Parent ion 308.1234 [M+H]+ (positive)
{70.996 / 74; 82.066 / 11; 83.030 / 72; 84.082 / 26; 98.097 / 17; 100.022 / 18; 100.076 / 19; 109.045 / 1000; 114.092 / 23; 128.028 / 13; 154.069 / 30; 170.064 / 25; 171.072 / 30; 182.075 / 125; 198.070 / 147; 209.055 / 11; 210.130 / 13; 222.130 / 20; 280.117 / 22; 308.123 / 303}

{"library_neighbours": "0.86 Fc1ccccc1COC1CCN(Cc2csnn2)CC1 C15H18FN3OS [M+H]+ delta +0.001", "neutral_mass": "307.1155", "formula": "C15H18FN3OS", "fragments": "198.070 C8H12N3OS+, 109.045 C7H6F+", "smiles": "Fc1ccc(COC2CCN(Cc3csnn3)CC2)cc1", "instrument": "Bruker timsTOF Pro 2", "collision_energy": "20/40/60 eV combined", "ccs": "174.4"}
